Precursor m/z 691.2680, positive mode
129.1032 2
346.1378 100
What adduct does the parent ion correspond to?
[2M+H]+
What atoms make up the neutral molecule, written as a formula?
C15H18F3N3O3
Compound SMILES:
CC(=O)N1CCC(NC(=O)NCc2cccc(OC(F)(F)F)c2)C1
Proper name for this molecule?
3-[(3R)-1-acetylpyrrolidin-3-yl]-1-{[3-(trifluoromethoxy)phenyl]methyl}urea
Instrument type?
Bruker timsTOF Pro 2
Energy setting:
20 eV
CCS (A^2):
237.8
